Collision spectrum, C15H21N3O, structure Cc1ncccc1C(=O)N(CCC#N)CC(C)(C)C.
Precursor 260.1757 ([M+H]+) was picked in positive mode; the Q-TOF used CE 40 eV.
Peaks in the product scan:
peaks <- data.frame(mzs = c(65.039, 92.050, 93.058, 120.045, 122.061, 137.072, 149.072, 190.098, 260.177),
  intensities = c(2, 67, 33, 100, 17, 4, 5, 10, 4),
  annotation = c("C5H5+", "C6H6N+", "C6H7N+", "C7H6NO+", "C7H8NO+", "C7H9N2O+", "C8H9N2O+", "C10H12N3O+", "C15H22N3O+"))
Collision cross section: 163.0
